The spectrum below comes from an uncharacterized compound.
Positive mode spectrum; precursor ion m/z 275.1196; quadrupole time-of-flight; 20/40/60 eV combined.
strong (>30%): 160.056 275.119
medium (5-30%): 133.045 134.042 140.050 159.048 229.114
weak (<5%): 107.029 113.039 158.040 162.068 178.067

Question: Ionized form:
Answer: [M+H]+
Question: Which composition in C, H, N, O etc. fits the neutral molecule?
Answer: C15H15FN2O2
Question: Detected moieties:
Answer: carboxylic acid; tertiary amine; benzene ring; pyridine; pyrrolidine; aryl fluoride
Question: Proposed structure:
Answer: O=C(O)C1CCCN1Cc1cc(F)cc2cccnc12
Question: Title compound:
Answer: 1-[(6-fluoroquinolin-8-yl)methyl]pyrrolidine-2-carboxylic acid
